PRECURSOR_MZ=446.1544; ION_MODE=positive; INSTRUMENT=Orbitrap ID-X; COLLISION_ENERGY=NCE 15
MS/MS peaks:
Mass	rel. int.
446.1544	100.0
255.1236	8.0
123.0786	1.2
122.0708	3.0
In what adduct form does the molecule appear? [M+H]+. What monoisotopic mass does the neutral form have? 445.1474. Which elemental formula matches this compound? C20H18F3N7O2. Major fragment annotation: 255.1236 C14H15N4O+; 122.0708 C6H8N3+. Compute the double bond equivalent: 14. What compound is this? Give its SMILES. CNCc1cc(Oc2ccc3c(ccn3C(=O)Nc3cc(C(F)(F)F)n(C)n3)c2)ncn1. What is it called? Acrizanib.
